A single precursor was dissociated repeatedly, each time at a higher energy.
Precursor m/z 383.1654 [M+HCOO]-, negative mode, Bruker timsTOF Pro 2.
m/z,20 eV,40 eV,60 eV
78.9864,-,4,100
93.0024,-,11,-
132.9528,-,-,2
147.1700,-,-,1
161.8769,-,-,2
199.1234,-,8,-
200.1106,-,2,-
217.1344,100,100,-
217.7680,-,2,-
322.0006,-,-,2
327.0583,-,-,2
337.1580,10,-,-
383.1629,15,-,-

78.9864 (CH3O2S-) becomes the base peak at high energy, while 217.1344 (C13H17N2O-) holds that role at low energy.
fragments	217.1344 C13H17N2O-; 93.0024 C2H5O2S-; 78.9864 CH3O2S-
formula	C17H26N2O3S
smiles	CCS(=O)(=O)CCNC(=O)NC(C)c1ccc2c(c1)CCCC2
